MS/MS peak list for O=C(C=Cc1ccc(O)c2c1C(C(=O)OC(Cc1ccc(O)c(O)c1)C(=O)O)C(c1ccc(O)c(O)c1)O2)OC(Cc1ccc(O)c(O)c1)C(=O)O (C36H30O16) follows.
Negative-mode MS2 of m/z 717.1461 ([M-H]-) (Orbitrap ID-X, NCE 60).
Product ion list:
# S (>30%)
109.0291 185.0242 249.0550 277.0493 279.0285 293.0439 295.0611 321.0367
